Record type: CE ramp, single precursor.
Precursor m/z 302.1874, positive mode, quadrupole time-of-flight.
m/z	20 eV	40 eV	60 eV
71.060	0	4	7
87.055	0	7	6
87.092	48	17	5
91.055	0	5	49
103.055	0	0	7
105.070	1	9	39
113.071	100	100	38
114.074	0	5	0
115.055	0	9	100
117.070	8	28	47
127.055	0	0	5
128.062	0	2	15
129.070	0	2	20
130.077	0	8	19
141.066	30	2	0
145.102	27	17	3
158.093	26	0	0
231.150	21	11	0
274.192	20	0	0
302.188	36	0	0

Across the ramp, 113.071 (C5H9N2O+) is the base peak at the low end and 115.055 (C9H7+) at the high end.
ADDUCT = [M+H]+
FRAGMENTS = 274.192 C16H24N3O+, 231.150 C14H19N2O+, 158.093 C6H12N3O2+, 145.102 C11H13+, 141.066 C6H9N2O2+, 130.077 C10H10+, 129.070 C10H9+, 128.062 C10H8+
FORMULA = C17H23N3O2
SMILES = Cc1ccccc1C1(CNC(=O)N2CCNC(=O)C2C)CC1
NAME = 2-methyl-N-{[1-(2-methylphenyl)cyclopropyl]methyl}-3-oxopiperazine-1-carboxamide
